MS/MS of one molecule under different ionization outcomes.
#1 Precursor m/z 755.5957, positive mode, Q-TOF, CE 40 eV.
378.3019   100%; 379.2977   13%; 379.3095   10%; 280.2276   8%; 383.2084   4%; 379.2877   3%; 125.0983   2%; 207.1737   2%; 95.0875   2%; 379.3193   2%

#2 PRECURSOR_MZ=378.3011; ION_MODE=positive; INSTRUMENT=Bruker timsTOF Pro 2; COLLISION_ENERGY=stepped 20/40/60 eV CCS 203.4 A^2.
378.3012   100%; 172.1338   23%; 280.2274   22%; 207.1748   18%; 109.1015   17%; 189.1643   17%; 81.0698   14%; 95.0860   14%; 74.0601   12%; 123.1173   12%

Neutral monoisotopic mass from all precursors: 377.2942 from 755.5957 as [2M+H]+, 377.2938 from 378.3011 as [M+H]+.
{"formula": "C23H39NO3", "fragments": "from the [M+H]+ precursor, 280.2274 C17H30NO2+, 207.1748 C14H23O+, 189.1643 C14H21+, 172.1338 C9H18NO2+, 109.1015 C8H13+", "smiles": "C12(CCOCC1)CCN(C(=O)C1CC13CCC(C(C)(C)CC)CC3)CCO2"}
